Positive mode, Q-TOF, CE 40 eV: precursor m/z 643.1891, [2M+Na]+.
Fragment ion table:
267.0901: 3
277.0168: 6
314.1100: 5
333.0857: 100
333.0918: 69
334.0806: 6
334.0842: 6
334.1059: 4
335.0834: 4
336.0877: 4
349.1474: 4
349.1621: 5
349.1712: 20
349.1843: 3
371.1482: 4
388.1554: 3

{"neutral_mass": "310.0987", "formula": "C14H18N2O4S", "smiles": "CC(c1nc(C(C)(C)C)no1)S(=O)(=O)c1ccc(O)cc1"}
